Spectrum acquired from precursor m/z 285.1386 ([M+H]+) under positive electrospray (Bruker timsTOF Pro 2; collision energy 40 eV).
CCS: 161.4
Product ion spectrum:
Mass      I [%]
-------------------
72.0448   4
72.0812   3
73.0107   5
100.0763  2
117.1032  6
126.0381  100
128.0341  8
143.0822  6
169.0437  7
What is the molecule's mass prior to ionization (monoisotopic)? 284.1307. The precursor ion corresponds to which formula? C12H21N4O2S+. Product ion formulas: 169.0437 C7H9N2OS+; 143.0822 C6H11N2O2+; 126.0381 C6H8NS+; 117.1032 C5H13N2O+; 72.0812 C4H10N+; 72.0448 C3H6NO+. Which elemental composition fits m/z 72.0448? C3H6NO+. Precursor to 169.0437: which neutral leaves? C5H12N2O. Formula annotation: C12H20N4O2S. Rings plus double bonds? 5. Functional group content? amide; urea; thiazole. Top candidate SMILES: C(C)(NC(=O)NC(C)C(=O)N(C)C)c1nc(C)cs1.
